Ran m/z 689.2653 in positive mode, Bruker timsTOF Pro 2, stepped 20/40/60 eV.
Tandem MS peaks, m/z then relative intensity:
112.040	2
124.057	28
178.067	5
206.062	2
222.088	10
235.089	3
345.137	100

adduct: [2M+H]+
formula: C17H17FN4O3
precursor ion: C34H35F2N8O6+
smiles: C1(C(=O)NCc2nc(C3CC3)no2)CC(=O)N(c2ccc(F)cc2)C1
